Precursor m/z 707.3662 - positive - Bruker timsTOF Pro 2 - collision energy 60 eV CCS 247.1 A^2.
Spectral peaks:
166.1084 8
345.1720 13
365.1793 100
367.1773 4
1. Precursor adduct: [2M+Na]+
2. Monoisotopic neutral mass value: 342.1890
3. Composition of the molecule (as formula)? C16H27FN4OS
4. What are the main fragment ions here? 345.1720 C16H26N4NaOS+
5. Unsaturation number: 5
